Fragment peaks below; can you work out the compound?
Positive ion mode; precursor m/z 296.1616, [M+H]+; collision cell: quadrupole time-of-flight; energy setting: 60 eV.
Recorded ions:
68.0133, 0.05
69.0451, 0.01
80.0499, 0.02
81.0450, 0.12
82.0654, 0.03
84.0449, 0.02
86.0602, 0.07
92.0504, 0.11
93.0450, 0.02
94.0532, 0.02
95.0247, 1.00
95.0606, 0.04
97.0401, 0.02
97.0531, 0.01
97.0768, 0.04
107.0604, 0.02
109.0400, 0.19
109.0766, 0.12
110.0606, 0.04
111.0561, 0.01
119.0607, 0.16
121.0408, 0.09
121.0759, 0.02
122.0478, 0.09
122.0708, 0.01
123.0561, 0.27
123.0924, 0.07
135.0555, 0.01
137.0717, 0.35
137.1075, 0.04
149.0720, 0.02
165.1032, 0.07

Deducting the [M+H]+ adduct from the precursor gives 296.1616 - 1.0073 = 295.1543 Da.
Candidates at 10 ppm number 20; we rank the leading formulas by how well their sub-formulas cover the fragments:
C12H18FN7O -4.6 ppm, 100%
C14H21N3O4 +3.8 ppm, 99%
C14H22ClN5 -6.9 ppm, 83%
Fragment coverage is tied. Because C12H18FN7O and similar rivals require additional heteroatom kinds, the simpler C14H21N3O4 is chosen (+3.8 ppm; RDBE 6).
Formulas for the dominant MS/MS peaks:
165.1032 C9H13N2O+, loss of C5H9NO3
137.0717 C7H9N2O+, loss of C7H13NO3
123.0561 C6H7N2O+, loss of C8H15NO3
122.0478 C6H6N2O+, loss of C8H16NO3
121.0408 C6H5N2O+, loss of C8H17NO3
119.0607 C7H7N2+, loss of C7H15NO4
109.0766 C6H9N2+, loss of C8H13NO4
92.0504 C6H6N+, loss of C8H16N2O4
86.0602 C4H8NO+, loss of C10H14N2O3
The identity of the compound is CCn1cc(C(=O)N2CCOC(C(=O)O)C2)c(C(C)C)n1, formula C14H21N3O4.
